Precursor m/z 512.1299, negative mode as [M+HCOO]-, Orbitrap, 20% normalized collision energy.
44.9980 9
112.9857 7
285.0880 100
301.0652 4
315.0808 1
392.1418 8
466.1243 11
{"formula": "C24H22FN3O4S", "precursor_ion": "C25H23FN3O6S-", "fragments": "466.1243 C24H21FN3O4S-, 301.0652 C15H13N2O3S-", "neutral_losses": "CH2O2 (formic acid from the adduct) to 466.1243", "rdbe": "15", "smiles": "O=C(CSc1nc2c(oc3ccccc32)c(=O)n1CC1CCCO1)NCc1ccc(F)cc1"}
